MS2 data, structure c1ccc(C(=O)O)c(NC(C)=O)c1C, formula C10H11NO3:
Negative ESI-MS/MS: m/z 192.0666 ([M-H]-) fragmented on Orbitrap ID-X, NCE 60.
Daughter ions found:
strong (>30%): 41.0029 [C2HO-] 106.0659 [C7H8N-]
medium (5-30%): 44.9978 [CHO2-]
